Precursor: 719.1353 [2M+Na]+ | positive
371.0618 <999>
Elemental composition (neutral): C17H11F3N2O3
Present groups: amide, benzene ring, trifluoromethyl
Compound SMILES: O=C(Nc1cccc(-c2cnco2)c1)c1ccc(OC(F)(F)F)cc1
Identify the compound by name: N-[3-(1,3-oxazol-5-yl)phenyl]-4-(trifluoromethoxy)benzamide
Instrument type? Bruker timsTOF Pro 2
Which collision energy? stepped 20/40/60 eV
CCS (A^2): 257.4
